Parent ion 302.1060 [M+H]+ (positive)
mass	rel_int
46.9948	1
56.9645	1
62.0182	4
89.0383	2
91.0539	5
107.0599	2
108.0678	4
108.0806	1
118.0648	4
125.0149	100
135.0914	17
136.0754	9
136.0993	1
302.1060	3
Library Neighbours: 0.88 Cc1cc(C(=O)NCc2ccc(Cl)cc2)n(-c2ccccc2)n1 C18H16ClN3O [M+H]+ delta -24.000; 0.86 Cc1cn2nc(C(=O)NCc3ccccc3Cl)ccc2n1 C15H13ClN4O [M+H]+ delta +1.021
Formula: C16H16ClN3O
Fragments: 136.0754 C8H10NO+; 135.0914 C8H11N2+; 125.0149 C7H6Cl+; 108.0678 C6H8N2+; 91.0539 C7H7+
Groups: amide, benzene ring, aryl chloride
Smiles: c12nnc(C(=O)NCc3ccccc3Cl)cc1CCCC2
Instrument: Orbitrap ID-X
Collision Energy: NCE 60%
